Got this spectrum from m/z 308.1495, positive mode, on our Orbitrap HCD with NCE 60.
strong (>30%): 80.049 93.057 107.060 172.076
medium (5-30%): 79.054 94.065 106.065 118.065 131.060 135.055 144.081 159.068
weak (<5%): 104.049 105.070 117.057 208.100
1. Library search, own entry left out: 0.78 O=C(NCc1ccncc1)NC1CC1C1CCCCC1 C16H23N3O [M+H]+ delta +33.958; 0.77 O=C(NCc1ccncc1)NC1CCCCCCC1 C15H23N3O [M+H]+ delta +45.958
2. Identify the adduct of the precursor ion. [M+H]+
3. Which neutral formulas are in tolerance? C14H23F2NO2S (+1.5 ppm), C17H25NS2 (-2.0 ppm), C17H17N5O (-3.5 ppm), C10H22N5O4P (+4.2 ppm), C9H19ClFN9 (-4.5 ppm); 11 CHNOPSFCl formulas within 5 ppm
4. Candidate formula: C17H17N5O
5. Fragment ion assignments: 135.055 C7H7N2O+, 107.060 C6H7N2+, 105.070 C8H9+, 94.065 C6H8N+, 93.057 C6H7N+, 80.049 C5H6N+, 79.054 C6H7+
6. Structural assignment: n1nc(C(=O)NCc2ccncc2)cn1-c1ccc(CC)cc1
